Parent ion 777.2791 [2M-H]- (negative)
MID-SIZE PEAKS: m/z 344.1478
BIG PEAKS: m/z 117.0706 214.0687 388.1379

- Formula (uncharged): C21H21F2NO4
- Annotate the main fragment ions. 214.0687 C10H10F2NO2-; 117.0706 C9H9-
- What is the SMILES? Cc1cc(C(=O)N2CC(C(=O)O)C(c3ccccc3)C2)cc(C)c1OC(F)F
- Which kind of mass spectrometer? Bruker timsTOF Pro 2
- Collision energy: 60 eV
- CCS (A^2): 265.1
